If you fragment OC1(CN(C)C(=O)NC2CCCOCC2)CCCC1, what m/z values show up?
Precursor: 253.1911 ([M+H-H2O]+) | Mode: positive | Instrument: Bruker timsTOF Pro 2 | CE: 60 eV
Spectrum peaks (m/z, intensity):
(66.046, 4) | (70.065, 5) | (77.039, 50) | (79.054, 100) | (81.070, 85) | (82.065, 3) | (94.065, 3) | (95.074, 4) | (110.095, 3) | (112.112, 8)
Ion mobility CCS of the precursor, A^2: 159.8
